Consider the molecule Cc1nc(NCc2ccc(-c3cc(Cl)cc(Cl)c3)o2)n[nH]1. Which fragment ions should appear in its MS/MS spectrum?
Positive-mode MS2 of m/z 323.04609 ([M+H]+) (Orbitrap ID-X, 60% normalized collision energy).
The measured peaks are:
82.03964 5
111.06622 39
126.04622 3
161.01520 4
162.02298 100
172.95554 8
179.02588 4
189.02142 10
196.99197 8
224.98717 87
